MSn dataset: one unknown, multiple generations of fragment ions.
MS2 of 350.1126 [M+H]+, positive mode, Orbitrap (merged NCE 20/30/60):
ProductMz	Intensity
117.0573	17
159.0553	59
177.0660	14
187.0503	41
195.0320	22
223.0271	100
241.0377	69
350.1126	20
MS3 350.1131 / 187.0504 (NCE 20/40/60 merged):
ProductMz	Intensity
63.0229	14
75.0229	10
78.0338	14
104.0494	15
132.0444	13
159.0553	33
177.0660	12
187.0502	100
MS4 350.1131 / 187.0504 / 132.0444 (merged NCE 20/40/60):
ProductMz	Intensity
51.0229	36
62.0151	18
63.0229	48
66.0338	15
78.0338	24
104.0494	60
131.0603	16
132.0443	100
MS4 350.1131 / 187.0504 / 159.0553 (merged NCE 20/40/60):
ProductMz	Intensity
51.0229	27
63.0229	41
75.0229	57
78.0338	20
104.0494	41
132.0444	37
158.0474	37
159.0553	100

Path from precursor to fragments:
C14H17ClN7O2+, minus C4H10ClN5 gives C10H7N2O2+, minus C2HNO gives C8H6NO+
C14H17ClN7O2+, minus C4H10ClN5 gives C10H7N2O2+, minus CO gives C9H7N2O+
Which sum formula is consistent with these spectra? C14H16ClN7O2
Which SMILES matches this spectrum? CN(C)c1n[nH]c(NC(=O)c2ccc(Cl)c(N3CCNC3=O)c2)n1
